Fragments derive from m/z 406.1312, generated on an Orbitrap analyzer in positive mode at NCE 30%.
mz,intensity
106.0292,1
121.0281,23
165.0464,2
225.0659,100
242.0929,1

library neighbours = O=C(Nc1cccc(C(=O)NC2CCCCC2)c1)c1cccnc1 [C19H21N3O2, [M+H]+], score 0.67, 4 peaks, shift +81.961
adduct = [M+H]+
formula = C23H20ClN3O2
fragments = 225.0659 C13H9N2O2+
smiles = O=C(NCC1(c2ccc(Cl)cc2)CC1)c1ccc(NC(=O)c2ccncc2)cc1
